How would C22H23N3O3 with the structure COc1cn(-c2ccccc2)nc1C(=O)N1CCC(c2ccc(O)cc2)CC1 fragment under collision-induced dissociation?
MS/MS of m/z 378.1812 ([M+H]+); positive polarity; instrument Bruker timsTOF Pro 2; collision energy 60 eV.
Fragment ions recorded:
70.0292 = 4 C3H4NO+
77.0391 = 24 C6H5+
91.0548 = 6 C7H7+
103.0424 = 8
104.0503 = 100
116.0501 = 5
118.0658 = 5 C8H8N+
141.0458 = 9 C9H5N2+
158.0481 = 8 C9H6N2O+
159.0325 = 4
186.0432 = 12 C10H6N2O2+
201.0666 = 95 C11H9N2O2+
